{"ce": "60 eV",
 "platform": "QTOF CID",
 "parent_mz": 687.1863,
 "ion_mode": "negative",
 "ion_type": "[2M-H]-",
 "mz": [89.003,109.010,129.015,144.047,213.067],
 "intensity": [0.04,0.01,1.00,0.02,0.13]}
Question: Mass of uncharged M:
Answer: 344.0972
Question: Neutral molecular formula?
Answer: C18H14F2N2O3
Question: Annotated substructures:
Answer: amide; benzene ring; pyridine; aryl fluoride
Question: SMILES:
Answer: O=C(NCCOc1ccc(F)c(F)c1)c1cc2ccccc2c(=O)[nH]1
Question: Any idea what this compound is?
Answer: N-[2-(3,4-difluorophenoxy)ethyl]-1-oxo-1,2-dihydroisoquinoline-3-carboxamide
